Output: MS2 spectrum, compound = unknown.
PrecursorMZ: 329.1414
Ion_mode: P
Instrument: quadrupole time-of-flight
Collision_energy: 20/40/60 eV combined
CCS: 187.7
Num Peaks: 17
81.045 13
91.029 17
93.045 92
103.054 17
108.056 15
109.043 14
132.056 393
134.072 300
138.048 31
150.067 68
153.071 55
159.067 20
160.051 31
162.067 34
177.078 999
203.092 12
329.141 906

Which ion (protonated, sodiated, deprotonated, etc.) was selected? [M+H]+. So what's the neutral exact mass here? 328.1336. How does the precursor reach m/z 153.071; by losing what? C8H8N4O. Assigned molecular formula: C17H17FN4O2. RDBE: 11. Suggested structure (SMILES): COc1ccc(C(C)NC(=O)c2cnc3[nH]c(C)nc3c2)cc1F. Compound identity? N-[1-(3-fluoro-4-methoxyphenyl)ethyl]-2-methyl-3H-imidazo[4,5-b]pyridine-6-carboxamide.
